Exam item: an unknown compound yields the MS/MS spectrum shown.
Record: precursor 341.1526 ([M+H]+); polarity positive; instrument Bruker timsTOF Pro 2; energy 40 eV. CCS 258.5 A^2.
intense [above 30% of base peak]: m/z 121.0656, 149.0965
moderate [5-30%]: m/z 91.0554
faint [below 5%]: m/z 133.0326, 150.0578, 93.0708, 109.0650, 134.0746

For [M+H]+ the neutral molecule weighs 341.1526 - 1.0073 = 340.1453.
Elemental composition C16H24N2O4S (-1.0 ppm, RDBE 6), picked from 59 formulas within 10 ppm.
Sub-formulas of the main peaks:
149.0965 C10H13O+, loss of C6H12N2O3S
133.0326 C5H9O2S+, loss of C11H16N2O2
121.0656 C8H9O+, loss of C8H16N2O3S
91.0554 C7H7+, loss of C9H18N2O4S; benzyl/tropylium
Possible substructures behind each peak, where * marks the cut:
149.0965 *C(CC)c1ccc(OC)cc1
133.0326 *CC1CCS(=O)(=O)C1
121.0656 *C(*)c1ccc(OC)cc1
Structure: CCC(NC(=O)NCC1CCS(=O)(=O)C1)c1ccc(OC)cc1 (C16H24N2O4S).
